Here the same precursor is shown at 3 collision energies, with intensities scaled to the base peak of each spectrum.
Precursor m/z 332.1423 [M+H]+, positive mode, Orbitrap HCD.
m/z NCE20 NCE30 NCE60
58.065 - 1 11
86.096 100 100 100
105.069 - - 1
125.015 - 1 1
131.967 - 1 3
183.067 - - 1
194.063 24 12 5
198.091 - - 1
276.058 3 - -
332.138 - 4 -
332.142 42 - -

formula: C17H21N3O2S
smiles: C1C(c2cccs2)=NN(C(=O)CN(CC)CC)C1c1ccco1
